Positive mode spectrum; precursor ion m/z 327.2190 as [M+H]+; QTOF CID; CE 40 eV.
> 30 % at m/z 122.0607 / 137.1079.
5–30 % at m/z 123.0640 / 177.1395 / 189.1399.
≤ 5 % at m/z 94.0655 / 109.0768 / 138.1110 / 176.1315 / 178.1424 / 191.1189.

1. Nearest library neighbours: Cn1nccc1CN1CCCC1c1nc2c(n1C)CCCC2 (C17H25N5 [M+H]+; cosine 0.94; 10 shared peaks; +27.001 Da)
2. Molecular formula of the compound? C19H26N4O
3. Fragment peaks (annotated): 191.1189 C11H15N2O+; 189.1399 C12H17N2+; 177.1395 C11H17N2+; 137.1079 C8H13N2+; 122.0607 C7H8NO+; 94.0655 C6H8N+
4. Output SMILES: Cn1c(C2CCCN2Cc2ccc(OC)nc2)nc2c1CCCC2
